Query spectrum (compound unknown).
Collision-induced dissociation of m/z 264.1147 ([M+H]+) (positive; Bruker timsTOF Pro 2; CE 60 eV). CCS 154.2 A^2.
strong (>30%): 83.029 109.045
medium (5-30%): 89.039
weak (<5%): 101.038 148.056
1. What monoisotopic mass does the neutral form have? 263.1070
2. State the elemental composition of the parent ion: C13H15FN3O2+
3. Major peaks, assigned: 109.045 C7H6F+; 89.039 C7H5+
4. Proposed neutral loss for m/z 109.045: C6H9N3O2
5. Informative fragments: 109.045 = fluorobenzyl
6. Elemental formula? C13H14FN3O2
7. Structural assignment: Cc1cc(NC(=O)N(C)Cc2ccc(F)cc2)no1
